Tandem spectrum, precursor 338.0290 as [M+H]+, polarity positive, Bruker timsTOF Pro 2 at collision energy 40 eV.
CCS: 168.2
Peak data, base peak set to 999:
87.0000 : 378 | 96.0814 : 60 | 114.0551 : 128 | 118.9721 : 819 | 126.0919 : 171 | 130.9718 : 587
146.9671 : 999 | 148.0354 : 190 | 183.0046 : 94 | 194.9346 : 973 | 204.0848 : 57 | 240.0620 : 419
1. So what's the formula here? C12H16ClNO4S2
2. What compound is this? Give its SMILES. CCC1C(C(=O)O)CCN1S(=O)(=O)c1cc(C)c(Cl)s1
3. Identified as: 1-[(5-chloro-4-methylthiophen-2-yl)sulfonyl]-2-ethylpyrrolidine-3-carboxylic acid
